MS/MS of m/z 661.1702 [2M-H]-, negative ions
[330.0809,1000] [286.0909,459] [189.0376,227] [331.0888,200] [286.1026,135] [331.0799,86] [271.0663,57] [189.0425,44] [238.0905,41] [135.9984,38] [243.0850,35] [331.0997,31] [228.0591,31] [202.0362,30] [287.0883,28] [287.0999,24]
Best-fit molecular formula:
C17H17NO4S
What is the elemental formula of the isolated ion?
C34H33N2O8S2-
What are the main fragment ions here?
330.0809 C17H16NO4S-; 286.0909 C16H16NO2S-; 189.0376 C11H9OS-
Groups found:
carboxylic acid; amide; methoxy; benzene ring; thiophene
Can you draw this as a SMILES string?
COc1ccc(-c2ccc(CNC(=O)C3(C(=O)O)CC3)s2)cc1
Instrument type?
Bruker timsTOF Pro 2
Which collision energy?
20/40/60 eV combined
Collision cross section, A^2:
252.9
